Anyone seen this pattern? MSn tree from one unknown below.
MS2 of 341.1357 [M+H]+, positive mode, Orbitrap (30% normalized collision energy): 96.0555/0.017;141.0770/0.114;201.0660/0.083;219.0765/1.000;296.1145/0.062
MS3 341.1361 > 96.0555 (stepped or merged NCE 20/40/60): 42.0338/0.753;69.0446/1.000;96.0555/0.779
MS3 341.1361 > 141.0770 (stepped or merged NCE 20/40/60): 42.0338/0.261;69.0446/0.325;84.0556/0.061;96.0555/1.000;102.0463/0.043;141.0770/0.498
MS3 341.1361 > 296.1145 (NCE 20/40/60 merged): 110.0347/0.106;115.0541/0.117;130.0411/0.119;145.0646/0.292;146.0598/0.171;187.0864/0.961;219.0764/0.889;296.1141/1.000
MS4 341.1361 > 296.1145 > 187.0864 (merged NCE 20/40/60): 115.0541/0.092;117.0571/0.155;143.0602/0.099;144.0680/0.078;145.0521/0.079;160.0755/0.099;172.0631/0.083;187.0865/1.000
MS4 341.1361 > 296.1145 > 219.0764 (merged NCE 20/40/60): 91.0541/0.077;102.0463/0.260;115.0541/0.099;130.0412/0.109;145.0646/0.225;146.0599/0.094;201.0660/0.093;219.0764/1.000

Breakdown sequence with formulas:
C16H17N6O3+ -(C12H11N3O3)-> C4H6N3+
C16H17N6O3+ -(C11H8N2O2)-> C5H9N4O+
C16H17N6O3+ -(CH3NO)-> C15H14N5O2+ -(C6H5)-> C9H9N5O2+
FORMULA: C16H16N6O3
SMILES: COc1cccc(-c2cc(C(=O)Nc3cnn(CC(N)=O)c3)[nH]n2)c1
NAME: N-[1-(carbamoylmethyl)-1H-pyrazol-4-yl]-3-(3-methoxyphenyl)-1H-pyrazole-5-carboxamide
